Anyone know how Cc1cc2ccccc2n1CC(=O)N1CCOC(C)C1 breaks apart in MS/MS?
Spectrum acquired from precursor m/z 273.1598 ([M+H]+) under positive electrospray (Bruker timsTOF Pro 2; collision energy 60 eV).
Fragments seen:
<mz>144.0814 143.0737 142.0657 130.0658 128.0512 127.0547 117.0702 117.0577 116.0496 115.0546 103.0548 102.0467 101.0389 91.0548 89.0393 77.0392</mz>
<intensity>100 63 8 48 20 12 12 9 3 41 13 4 4 21 2 8</intensity>
CCS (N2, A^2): 163.3
